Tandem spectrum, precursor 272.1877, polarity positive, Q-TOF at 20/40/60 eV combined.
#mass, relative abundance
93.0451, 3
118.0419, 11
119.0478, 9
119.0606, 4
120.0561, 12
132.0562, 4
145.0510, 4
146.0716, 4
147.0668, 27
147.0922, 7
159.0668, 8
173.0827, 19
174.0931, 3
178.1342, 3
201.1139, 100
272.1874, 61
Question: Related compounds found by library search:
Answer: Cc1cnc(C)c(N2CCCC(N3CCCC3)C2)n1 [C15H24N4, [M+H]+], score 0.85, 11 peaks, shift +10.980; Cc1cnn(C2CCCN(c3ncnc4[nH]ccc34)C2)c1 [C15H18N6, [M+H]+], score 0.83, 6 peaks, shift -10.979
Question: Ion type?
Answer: [M+H]+
Question: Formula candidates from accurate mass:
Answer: C15H21N5 (+2.7 ppm), C9H23F2N5O2 (-5.7 ppm), C14H25NO4 (+7.6 ppm), C12H25N5S (-9.7 ppm); 6 CHNOPSFCl formulas within 10 ppm
Question: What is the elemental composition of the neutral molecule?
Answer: C15H21N5
Question: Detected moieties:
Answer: tertiary amine; piperidine; pyrrolidine; imidazole
Question: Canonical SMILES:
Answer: c1cn2nc(N3CCCC(N4CCCC4)C3)ccc2n1
